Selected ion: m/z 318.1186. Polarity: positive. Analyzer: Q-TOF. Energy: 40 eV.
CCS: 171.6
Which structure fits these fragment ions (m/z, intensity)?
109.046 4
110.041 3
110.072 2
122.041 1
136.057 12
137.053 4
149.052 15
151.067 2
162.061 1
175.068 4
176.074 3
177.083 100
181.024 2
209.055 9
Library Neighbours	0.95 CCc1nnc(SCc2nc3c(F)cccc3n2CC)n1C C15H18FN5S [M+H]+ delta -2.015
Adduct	[M+H]+
Neutral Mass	317.1110
Formula	C15H16FN5S
Fragments	209.055 C10H10FN2S+, 177.083 C10H10FN2+, 149.052 C8H6FN2+
Diagnostic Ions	109.046 = fluorobenzyl
Smiles	S(Cc1nc2cc(F)ccc2n1CC)c1nncn1C1CC1
